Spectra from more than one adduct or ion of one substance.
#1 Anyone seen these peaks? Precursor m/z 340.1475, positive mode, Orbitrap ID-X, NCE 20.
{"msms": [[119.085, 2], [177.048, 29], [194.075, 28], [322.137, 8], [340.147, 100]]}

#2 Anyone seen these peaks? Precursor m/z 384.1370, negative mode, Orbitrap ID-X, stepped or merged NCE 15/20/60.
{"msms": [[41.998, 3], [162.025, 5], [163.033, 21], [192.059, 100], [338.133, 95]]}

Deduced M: 339.1402 from 340.1475 as [M+H]+; 339.1388 from 384.1370 as [M+HCOO]-.
Anyone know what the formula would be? C19H21N3OS
Can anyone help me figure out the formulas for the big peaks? from the [M+HCOO]- precursor, 338.133 C19H20N3OS-, 192.059 C9H10N3S-, 163.033 C8H7N2S-, 162.025 C8H6N2S-, 41.998 CNO-
Report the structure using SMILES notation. CCC(C(=O)NCCc1ncc(-c2cccs2)[nH]1)c1ccccc1
